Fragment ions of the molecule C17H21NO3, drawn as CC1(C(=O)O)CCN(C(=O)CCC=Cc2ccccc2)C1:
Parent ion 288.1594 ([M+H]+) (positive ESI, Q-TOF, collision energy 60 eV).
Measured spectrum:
strong (>30%): 84.081 [C5H10N+] 91.055 [C7H7+] 115.055 [C9H7+] 117.070 [C9H9+]
medium (5-30%): 82.066 [C5H8N+]
weak (<5%): 68.050 [C4H6N+] 69.058 [C4H7N+] 77.039 [C6H5+] 129.069 [C10H9+]
CCS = 172.6
